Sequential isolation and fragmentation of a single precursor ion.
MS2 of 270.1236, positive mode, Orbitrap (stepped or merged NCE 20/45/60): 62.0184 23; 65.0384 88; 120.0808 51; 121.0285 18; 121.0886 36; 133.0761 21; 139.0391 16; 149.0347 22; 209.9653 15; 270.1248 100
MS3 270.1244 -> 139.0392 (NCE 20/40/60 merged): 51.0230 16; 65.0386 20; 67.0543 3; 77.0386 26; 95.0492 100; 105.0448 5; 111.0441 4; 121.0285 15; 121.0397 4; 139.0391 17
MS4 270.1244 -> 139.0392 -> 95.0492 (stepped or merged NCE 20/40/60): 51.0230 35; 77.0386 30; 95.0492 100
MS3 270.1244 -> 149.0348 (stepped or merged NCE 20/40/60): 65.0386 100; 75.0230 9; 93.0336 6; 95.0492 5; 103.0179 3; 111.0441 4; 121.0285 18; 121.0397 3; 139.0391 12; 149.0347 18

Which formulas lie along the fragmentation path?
C15H16N3O2+ -(C8H11N)-> C7H5N2O2+
ADDUCT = [M+H]+
FORMULA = C15H15N3O2
SMILES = CN(C)c1ccc(N=Nc2ccc(C(=O)O)cc2)cc1
